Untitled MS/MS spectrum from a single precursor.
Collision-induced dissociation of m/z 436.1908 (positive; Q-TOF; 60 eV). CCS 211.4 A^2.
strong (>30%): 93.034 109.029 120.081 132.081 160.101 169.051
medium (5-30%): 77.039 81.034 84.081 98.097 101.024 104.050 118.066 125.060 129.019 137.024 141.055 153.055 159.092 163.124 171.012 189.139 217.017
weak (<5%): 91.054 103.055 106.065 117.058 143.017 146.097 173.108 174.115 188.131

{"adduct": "[M+H]+", "formula": "C21H29N3O5S", "smiles": "CCc1oc(C(=O)OC)cc1S(=O)(=O)NCC(C)N1CCN(c2ccccc2)CC1"}
